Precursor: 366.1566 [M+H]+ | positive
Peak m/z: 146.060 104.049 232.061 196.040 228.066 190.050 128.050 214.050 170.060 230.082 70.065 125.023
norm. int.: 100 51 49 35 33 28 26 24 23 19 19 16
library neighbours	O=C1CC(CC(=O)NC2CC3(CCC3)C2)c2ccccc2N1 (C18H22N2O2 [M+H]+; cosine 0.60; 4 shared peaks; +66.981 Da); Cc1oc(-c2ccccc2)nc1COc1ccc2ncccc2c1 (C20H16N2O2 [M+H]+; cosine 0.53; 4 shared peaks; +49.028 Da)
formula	C19H19N5O3
fragments	228.066 C13H10NO3+, 214.050 C12H8NO3+, 196.040 C12H6NO2+, 190.050 C10H8NO3+, 170.060 C11H8NO+
smiles	COc1cc(=O)n(-c2ccccc2)cc1C(=O)N1CCC(n2nccn2)C1
instrument	Orbitrap ID-X
collision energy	NCE 60%
